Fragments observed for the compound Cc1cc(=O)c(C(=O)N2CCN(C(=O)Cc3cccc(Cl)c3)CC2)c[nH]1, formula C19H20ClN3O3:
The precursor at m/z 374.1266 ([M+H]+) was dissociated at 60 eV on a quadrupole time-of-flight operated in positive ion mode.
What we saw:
#1 m/z: 67.019; Int: 40 C4H3O+
#2 m/z: 80.050; Int: 240 C5H6N+
#3 m/z: 87.093; Int: 281 C4H11N2+
#4 m/z: 92.050; Int: 289 C6H6N+
#5 m/z: 95.013; Int: 25
#6 m/z: 108.045; Int: 195 C6H6NO+
#7 m/z: 125.016; Int: 228 C7H6Cl+
#8 m/z: 135.056; Int: 88 C7H7N2O+
#9 m/z: 136.040; Int: 1000 C7H6NO2+
#10 m/z: 179.082; Int: 42 C9H11N2O2+
